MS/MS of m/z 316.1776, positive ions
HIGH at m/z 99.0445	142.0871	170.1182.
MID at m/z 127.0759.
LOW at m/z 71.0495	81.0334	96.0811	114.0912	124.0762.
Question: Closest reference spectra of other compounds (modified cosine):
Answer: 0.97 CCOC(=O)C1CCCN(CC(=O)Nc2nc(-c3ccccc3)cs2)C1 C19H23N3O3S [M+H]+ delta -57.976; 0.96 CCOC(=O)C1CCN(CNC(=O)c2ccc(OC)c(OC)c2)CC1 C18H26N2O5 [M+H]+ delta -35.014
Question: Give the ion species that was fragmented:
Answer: [M+H]+
Question: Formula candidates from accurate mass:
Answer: C16H21N5O2 (+2.5 ppm), C16H29NOS2 (+4.0 ppm), C11H22ClN9 (+5.2 ppm), C8H26ClN9S (-5.4 ppm), C13H27F2NO3S (+7.5 ppm); 23 CHNOPSFCl formulas within 10 ppm
Question: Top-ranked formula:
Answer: C16H21N5O2
Question: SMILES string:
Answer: CCOC(=O)C1CCCN(Cc2nnnn2-c2ccccc2)C1
Question: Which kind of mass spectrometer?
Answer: Bruker timsTOF Pro 2
Question: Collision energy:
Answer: 40 eV
Question: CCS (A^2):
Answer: 177.5
